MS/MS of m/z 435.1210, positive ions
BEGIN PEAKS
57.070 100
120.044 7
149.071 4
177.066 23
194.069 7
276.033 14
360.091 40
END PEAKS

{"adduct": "[M+H]+", "formula": "C20H22N2O7S", "precursor_ion": "C20H23N2O7S+", "rdbe": "11", "smiles": "CC(C)(C)C(=O)Oc1ccc(S(=O)(=O)Nc2ccccc2C(=O)NCC(=O)O)cc1", "name": "Sivelestat", "instrument": "Orbitrap ID-X", "collision_energy": "NCE 20%"}
